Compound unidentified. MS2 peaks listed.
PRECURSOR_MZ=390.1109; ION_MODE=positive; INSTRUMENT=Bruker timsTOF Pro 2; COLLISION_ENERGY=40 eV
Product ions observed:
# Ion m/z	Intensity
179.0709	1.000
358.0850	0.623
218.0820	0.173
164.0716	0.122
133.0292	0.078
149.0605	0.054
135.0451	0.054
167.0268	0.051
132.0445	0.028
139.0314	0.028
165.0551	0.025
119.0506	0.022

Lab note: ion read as [M+H]+, so M = 390.1109 - 1.0073 = 389.1036 Da.
10 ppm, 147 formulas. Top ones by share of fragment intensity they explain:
C19H12FN7O2 -0.1 ppm, 100%
C11H13F6N7O2 +0.3 ppm, 100%
C20H20ClNO5 +1.6 ppm, 100%
Tied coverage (C20H20ClNO5 / C19H12FN7O2). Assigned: C20H20ClNO5 | +1.6 ppm | RDBE 11
Fragment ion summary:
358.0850 C19H17ClNO4+, loss of methanol (CH4O)
218.0820 C12H12NO3+, loss of C8H9ClO2
179.0709 C10H11O3+, loss of C10H10ClNO2
164.0716 C9H10NO2+, loss of C11H11ClO3
133.0292 C8H5O2+, loss of C12H16ClNO3
Annotated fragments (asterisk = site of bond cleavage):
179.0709 *Cc1ccc(OC)c(C(=O)OC)c1
Verdict: COC(=O)c1cc(CNC(=O)C2COc3ccc(Cl)cc3C2)ccc1OC (formula C20H20ClNO5).
